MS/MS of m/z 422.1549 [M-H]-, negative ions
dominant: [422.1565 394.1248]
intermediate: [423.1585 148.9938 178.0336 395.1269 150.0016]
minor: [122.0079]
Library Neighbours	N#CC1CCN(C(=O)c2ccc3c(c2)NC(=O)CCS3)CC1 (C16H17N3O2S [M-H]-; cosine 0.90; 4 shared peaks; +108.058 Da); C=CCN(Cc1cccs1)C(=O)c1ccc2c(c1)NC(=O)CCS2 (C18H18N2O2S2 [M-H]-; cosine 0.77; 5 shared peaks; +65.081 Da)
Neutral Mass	423.1617
Formula	C23H25N3O3S
Smiles	O=C1CCSc2ccc(C(=O)NCc3ccc(C(=O)N4CCCCC4)cc3)cc2N1
Instrument	Bruker timsTOF Pro 2
Collision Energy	20/40/60 eV combined
Ccs	220.7
